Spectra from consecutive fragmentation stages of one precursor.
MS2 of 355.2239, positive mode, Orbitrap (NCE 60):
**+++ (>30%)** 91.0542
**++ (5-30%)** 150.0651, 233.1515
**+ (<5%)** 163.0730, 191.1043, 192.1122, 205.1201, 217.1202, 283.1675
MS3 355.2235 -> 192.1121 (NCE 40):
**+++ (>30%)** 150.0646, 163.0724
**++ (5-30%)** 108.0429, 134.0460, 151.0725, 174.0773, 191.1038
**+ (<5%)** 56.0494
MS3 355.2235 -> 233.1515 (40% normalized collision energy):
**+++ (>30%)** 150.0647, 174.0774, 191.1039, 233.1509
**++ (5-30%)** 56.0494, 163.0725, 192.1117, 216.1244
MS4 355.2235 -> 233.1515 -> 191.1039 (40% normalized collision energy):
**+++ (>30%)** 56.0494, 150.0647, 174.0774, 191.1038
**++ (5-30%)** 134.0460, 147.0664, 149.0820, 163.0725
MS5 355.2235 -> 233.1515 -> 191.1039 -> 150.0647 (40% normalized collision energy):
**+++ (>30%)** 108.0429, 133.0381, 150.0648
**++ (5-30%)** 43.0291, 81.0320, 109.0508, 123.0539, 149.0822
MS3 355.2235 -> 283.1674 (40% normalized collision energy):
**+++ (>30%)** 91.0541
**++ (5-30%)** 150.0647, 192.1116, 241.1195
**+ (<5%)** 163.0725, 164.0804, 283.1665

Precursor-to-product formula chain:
C19H27N6O+ -(C8H10O)-> C11H17N6+ -(C3H6)-> C8H11N6+ -(C3H5)-> C5H6N6+
C19H27N6O+ -(C4H8O)-> C15H19N6+
{"adduct": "[M+H]+", "formula": "C19H26N6O", "name": "Ca2+ channel agonist 1", "smiles": "CCCn1cnc2c(NCc3ccccc3)nc(NC(CC)CO)nc21"}
